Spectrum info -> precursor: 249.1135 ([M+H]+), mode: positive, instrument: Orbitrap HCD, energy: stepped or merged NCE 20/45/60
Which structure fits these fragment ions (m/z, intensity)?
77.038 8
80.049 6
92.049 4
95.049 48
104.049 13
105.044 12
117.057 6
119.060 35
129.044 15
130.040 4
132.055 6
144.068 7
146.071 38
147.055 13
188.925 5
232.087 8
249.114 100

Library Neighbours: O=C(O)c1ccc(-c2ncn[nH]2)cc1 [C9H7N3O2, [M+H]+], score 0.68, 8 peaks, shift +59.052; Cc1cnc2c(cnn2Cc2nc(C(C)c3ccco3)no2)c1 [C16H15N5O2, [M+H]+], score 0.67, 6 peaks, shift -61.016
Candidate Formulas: C15H12N4 (+0.1 ppm), C7H13F5N4 (+0.7 ppm), C11H17FO5 (+0.9 ppm), C7H16N6O2S (+2.7 ppm), C12H13FN4O (-4.5 ppm); 6 CHNOPSFCl formulas within 5 ppm
Formula: C15H12N4
Neutral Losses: H3N (ammonia) to 232.087
Groups: benzene ring
Smiles: Cc1nc2ccccc2nc1N=Nc1ccccc1
